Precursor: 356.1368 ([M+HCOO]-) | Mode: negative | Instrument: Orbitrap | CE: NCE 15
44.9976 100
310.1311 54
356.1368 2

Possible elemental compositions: C16H17N5O2 (+1.2 ppm), C8H18F5N5O2 (+1.7 ppm), C12H22FNO7 (+1.8 ppm), C10H23Cl2N7 (-1.9 ppm), C15H22ClN3O2 (-4.7 ppm); 13 CHNOPSFCl formulas within 5 ppm
State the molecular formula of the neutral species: C16H17N5O2
Compound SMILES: COc1ccc(CNC(=O)NCc2nnc3ccccn23)cc1
Name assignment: 1-(4-methoxybenzyl)-3-([1,2,4]triazolo[4,3-a]pyridin-3-ylmethyl)urea
